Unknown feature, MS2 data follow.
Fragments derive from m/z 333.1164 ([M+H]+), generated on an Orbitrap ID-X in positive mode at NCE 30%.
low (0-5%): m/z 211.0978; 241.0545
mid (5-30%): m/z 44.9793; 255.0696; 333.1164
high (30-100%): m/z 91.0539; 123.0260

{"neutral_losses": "C6H6 (benzene) to 255.0696", "formula": "C19H16N4S", "smiles": "Cn1nc(-c2ccccc2)c2c(=S)n(Cc3ccccc3)ncc21"}
